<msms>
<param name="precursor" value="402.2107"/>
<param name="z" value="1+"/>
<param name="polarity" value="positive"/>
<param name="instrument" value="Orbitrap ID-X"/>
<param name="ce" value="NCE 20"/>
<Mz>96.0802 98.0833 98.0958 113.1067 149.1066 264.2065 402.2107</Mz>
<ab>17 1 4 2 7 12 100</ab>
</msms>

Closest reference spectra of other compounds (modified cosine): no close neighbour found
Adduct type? [M+H]+
Candidate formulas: C23H29ClFN3 (0.0 ppm), C16H37ClN3O2PS (+0.4 ppm), C18H26F3N5O2 (-1.1 ppm), C21H28FN5S (-3.8 ppm); 35 CHNOPSFCl formulas within 5 ppm
Deduce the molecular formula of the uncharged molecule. C18H26F3N5O2
Structure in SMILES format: CN1CCN(CC#CCOC2CCN(Cc3nnc(C(F)(F)F)o3)CC2)CC1
